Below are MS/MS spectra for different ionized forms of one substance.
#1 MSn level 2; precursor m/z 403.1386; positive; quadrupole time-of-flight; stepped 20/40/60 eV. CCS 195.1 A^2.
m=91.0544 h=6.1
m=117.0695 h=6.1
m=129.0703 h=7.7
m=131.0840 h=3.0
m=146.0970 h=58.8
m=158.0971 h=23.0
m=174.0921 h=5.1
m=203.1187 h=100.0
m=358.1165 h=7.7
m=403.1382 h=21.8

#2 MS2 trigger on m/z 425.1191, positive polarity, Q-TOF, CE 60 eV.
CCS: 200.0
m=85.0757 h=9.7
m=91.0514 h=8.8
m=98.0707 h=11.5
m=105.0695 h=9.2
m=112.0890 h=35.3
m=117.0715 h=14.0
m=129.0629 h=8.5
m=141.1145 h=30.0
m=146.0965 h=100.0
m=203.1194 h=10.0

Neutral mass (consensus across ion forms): 402.1313 from 403.1386 as [M+H]+; 402.1299 from 425.1191 as [M+Na]+
Question: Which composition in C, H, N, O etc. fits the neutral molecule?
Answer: C20H17F3N4O2
Question: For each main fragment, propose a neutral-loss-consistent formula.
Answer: from the [M+Na]+ precursor, 146.0965 C10H12N+; 105.0695 C8H9+; 98.0707 C4H8N3+; 85.0757 C4H9N2+
Question: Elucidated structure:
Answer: Fc1cc(-c2noc(CN3CCC(C(N)=O)(c4ccccc4)C3)n2)cc(F)c1F
